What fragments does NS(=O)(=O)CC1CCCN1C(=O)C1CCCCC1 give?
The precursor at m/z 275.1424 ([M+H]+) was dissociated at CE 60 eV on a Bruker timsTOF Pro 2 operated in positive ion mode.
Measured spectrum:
strong (>30%): 70.0653 83.0858 84.0815
medium (5-30%): 82.0650
weak (<5%): 67.0543 81.0707 148.0447 194.1540
